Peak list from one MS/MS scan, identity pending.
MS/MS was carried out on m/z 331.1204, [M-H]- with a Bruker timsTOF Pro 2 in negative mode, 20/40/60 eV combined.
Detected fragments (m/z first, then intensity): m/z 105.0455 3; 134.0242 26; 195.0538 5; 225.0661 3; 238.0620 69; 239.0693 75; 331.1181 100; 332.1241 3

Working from [M-H]-: M = 331.1204 + 1.0073 = 332.1277 Da.
formula_candidates=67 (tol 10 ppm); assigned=C19H16N4O2; error=+1.1 ppm; rdbe=14
Breaking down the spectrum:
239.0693 C13H9N3O2-, loss of C6H6N
238.0620 C13H8N3O2-, loss of C6H7N
195.0538 C12H7N2O-, loss of C7H8N2O
134.0242 C7H4NO2-, loss of C12H11N3
Which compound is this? 4-cyano-1-methyl-N-{3-[(pyridin-4-yl)methoxy]phenyl}-1H-pyrrole-2-carboxamide, C19H16N4O2, SMILES Cn1cc(C#N)cc1C(=O)Nc1cccc(OCc2ccncc2)c1.
